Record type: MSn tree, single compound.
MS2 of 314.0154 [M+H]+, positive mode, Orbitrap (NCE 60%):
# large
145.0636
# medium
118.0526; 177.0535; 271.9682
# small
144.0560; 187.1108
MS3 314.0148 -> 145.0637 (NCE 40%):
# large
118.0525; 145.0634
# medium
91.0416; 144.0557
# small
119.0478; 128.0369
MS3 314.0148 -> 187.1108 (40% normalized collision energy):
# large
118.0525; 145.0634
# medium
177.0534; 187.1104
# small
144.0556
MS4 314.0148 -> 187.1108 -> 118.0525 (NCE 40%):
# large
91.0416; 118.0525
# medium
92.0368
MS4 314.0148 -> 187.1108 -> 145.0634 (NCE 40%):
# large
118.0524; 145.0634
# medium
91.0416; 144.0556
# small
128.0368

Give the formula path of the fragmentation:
C11H13IN3+ -(C3H6I)-> C8H7N3+
C11H13IN3+ -(I)-> C11H13N3+ -(C3H6)-> C8H7N3+
Based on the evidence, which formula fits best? C11H12IN3
Structure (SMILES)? CC(C)Nc1ncnc2ccc(I)cc12
Proposed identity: 6-iodo-N-(propan-2-yl)quinazolin-4-amine
